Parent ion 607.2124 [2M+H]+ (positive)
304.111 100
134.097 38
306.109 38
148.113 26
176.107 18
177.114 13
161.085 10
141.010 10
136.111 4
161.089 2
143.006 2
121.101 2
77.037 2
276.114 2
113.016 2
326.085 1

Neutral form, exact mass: 303.1026. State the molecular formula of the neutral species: C17H18ClNO2. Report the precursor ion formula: C34H37Cl2N2O4+. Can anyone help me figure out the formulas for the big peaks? 304.111 C17H19ClNO2+; 148.113 C10H14N+; 134.097 C9H12N+. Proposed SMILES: Cc1cc(C)c(NC(=O)COc2ccccc2Cl)c(C)c1. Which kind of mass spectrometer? Bruker timsTOF Pro 2. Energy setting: stepped 20/40/60 eV. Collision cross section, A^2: 247.0.
